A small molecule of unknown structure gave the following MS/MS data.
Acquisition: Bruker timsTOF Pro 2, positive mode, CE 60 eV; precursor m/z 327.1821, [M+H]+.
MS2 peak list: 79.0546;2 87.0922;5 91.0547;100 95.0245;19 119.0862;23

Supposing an [M+H]+ ion, M works out to 327.1821 - 1.0073 = 326.1748 Da.
formula_candidates=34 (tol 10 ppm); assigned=C18H22N4O2; error=+1.7 ppm; rdbe=10
Working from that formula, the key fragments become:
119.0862 C9H11+, loss of C9H12N4O2
95.0245 C4H3N2O+, loss of C14H20N2O
87.0922 C4H11N2+, loss of C14H12N2O2
Confirmed: CC(C)(C(=O)N1CCN(C(=O)c2cn[nH]c2)CC1)c1ccccc1 (C18H22N4O2).
